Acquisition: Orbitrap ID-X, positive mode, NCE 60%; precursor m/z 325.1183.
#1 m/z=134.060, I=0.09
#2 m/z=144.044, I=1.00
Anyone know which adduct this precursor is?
[M+H]+
Identify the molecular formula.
C18H16N2O4
Key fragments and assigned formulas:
144.044 C9H6NO+, 134.060 C8H8NO+
Substructure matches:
amide; benzene ring; indole
Structure, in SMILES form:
Cc1cc(OC2CN(C(=O)c3ccc4[nH]ccc4c3)C2)cc(=O)o1
